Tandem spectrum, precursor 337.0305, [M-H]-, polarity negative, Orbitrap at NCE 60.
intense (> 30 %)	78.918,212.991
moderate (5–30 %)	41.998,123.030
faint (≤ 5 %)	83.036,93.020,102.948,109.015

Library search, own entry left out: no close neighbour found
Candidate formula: C13H15BrN4O2
PRECURSOR_FORMULA: C13H14BrN4O2-
Key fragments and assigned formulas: 41.998 CNO-
What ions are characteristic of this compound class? 41.998 = cyanate
Proposed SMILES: CC(C)c1ccc(OCC(=O)Nc2ncn[nH]2)c(Br)c1
Which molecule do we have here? 2-(2-bromo-4-propan-2-ylphenoxy)-N-(1H-1,2,4-triazol-5-yl)acetamide
